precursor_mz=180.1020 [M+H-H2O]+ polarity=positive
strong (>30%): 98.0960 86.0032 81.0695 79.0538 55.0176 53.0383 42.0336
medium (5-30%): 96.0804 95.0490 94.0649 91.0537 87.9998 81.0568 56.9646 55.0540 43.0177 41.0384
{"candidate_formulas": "C10H15NO3 (+0.5 ppm), C8H17F2NS (+1.6 ppm), C5H16ClN5O (+4.8 ppm)", "formula": "C10H15NO3", "groups": "carboxylic acid", "smiles": "CC(C)(C)c1cnc(CCC(=O)O)o1", "instrument": "Orbitrap ID-X", "collision_energy": "NCE 60%"}
